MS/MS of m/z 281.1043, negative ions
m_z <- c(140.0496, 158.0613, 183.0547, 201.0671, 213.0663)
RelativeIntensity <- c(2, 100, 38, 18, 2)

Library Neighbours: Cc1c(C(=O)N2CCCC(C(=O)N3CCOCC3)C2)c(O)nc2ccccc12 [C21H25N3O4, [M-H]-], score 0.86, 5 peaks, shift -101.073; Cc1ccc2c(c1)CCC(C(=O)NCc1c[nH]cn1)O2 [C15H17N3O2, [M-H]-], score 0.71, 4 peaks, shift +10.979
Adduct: [M-H]-
Formula: C15H14N4O2
Fragments: 201.0671 C11H9N2O2-; 183.0547 C11H7N2O-; 158.0613 C10H8NO-
Smiles: Cc1c(C(=O)NCc2ncc[nH]2)c(O)nc2ccccc12
Instrument: Bruker timsTOF Pro 2
Collision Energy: 40 eV
Ccs: 163.3
